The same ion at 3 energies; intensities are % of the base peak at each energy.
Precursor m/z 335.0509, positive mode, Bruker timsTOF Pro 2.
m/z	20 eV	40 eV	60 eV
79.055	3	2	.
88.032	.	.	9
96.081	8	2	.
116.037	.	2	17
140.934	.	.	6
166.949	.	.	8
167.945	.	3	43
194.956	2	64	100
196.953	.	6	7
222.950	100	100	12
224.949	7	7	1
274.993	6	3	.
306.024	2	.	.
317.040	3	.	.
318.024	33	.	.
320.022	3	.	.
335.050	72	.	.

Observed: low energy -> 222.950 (C8H4BrN2O+) base peak; high energy -> 194.956 (C7H4BrN2+) base peak.
{"adduct": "[M+H]+", "fragments": "318.024 C14H13BrN3O+, 222.950 C8H4BrN2O+, 194.956 C7H4BrN2+, 116.037 C7H4N2+", "formula": "C14H15BrN4O", "smiles": "NC12CCC1CN(C(=O)c1ccc3c(Br)cnn3c1)C2"}
